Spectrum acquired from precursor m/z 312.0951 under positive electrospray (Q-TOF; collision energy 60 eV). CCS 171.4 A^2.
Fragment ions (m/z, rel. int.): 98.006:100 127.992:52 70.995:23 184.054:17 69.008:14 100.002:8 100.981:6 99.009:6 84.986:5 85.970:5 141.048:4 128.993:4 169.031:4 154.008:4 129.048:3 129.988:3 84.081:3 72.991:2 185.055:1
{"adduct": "[M+H]+", "formula": "C12H17N5OS2", "smiles": "CN(Cc1cscn1)C(=O)Nc1nnc(C(C)(C)C)s1"}
